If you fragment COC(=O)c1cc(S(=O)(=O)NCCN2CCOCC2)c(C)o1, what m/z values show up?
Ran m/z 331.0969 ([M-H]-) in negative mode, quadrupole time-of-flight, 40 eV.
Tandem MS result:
INTENSE [> 30 %]: 139.040 [C7H7O3-] / 175.055 [C6H11N2O2S-] / 193.066 [C6H13N2O3S-] | MODERATE [5–30 %]: 63.962 [O2S-] / 64.970 [HO2S-] / 80.026 [C5H4O-] / 88.994 [C2H3NOS-] / 107.014 [C6H3O2-] | FAINT [≤ 5 %]: 109.030 [C6H5O2-] / 123.009 [C6H3O3-] / 138.032 [C7H6O3-]
Ion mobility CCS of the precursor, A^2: 180.8
